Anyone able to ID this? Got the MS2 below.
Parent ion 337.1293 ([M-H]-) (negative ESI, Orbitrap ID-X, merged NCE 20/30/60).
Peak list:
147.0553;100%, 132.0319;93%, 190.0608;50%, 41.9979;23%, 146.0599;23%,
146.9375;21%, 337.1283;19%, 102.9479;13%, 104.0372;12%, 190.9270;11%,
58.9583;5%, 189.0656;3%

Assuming [M-H]-, what neutral mass results? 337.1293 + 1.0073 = 338.1366 Da.
Neutral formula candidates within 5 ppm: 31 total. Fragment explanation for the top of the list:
C11H15FN10O2 +0.7 ppm, 86%
C12H19N8O2P -0.8 ppm, 86%
C18H18N4O3 -3.9 ppm, 86%
Rather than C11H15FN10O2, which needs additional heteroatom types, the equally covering C18H18N4O3 is selected (-3.9 ppm, RDBE 12).
Which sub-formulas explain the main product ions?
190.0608 C9H8N3O2-, loss of C9H9NO
189.0656 C10H9N2O2-, loss of C8H8N2O
147.0553 C8H7N2O-, loss of C10H10N2O2
132.0319 C7H4N2O-, loss of C11H13N2O2
104.0372 C6H4N2-, loss of C12H13N2O3
41.9979 CNO-, loss of C17H17N3O2; cyanate
Structure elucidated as COc1ccn2ncc(C(=O)NC(Cc3ccccc3)C(N)=O)c2c1; its formula is C18H18N4O3.
Other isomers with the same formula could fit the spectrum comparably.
